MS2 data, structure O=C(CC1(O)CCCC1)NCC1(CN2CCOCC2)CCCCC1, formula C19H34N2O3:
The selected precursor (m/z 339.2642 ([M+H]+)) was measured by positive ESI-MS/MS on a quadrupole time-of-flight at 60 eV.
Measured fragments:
strong (>30%): 67.0540 79.0539 81.0697 100.0757 109.0649 109.1015
medium (5-30%): 70.0646 77.0387 83.0852 84.0807 88.0756 91.0543 93.0698 95.0856 107.0857 126.0910 126.1281 196.1700
weak (<5%): 65.0384 239.1763
Ion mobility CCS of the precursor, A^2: 183.2
